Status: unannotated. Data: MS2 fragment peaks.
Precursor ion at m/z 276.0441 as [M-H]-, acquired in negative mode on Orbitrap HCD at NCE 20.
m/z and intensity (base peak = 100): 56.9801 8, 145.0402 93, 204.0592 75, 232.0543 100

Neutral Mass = 277.0521
Precursor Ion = C12H10N3O3S-
Fragments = 232.0543 C11H10N3OS-; 204.0592 C10H10N3S-
Neutral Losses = CO2 (carbon dioxide) to 232.0543
Formula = C12H11N3O3S
Rdbe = 9
Groups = carboxylic acid; amide; pyridine; thiazole
Smiles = O=C(O)c1csc(CCNC(=O)c2ccccn2)n1
